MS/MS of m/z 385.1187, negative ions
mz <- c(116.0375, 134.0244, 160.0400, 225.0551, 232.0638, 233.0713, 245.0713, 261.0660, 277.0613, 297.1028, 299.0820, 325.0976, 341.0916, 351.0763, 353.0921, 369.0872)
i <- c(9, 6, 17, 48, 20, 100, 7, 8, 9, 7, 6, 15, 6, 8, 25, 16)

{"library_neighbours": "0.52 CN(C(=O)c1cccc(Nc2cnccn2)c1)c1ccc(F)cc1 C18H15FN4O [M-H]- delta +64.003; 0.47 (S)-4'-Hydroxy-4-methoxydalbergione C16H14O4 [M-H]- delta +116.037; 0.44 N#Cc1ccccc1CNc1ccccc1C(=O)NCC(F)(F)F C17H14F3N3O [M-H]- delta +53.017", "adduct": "[M-H]-", "neutral_mass": "386.1267", "candidate_formulas": "C13H24FN2O8P (+1.4 ppm), C24H19FN2S (+1.8 ppm), C23H18N2O4 (-1.8 ppm), C10H23ClF4N6OS (-4.9 ppm); 70 CHNOPSFCl formulas within 5 ppm", "formula": "C23H18N2O4", "precursor_ion": "C23H17N2O4-", "fragments": "369.0872 C22H13N2O4-, 353.0921 C22H13N2O3-, 351.0763 C22H11N2O3-, 325.0976 C21H13N2O2-, 277.0613 C16H9N2O3-, 233.0713 C15H9N2O-, 232.0638 C15H8N2O-, 116.0375 C7H4N2-", "smiles": "COc1ccccc1-n1c(C=Cc2ccc(O)c(O)c2)nc2ccccc2c1=O", "name": "(E)-2-(3,4-Dihydroxystyryl)-3-(2-methoxyphenyl)quinazolin-4(3H)-one", "instrument": "Orbitrap ID-X", "collision_energy": "NCE 60%"}
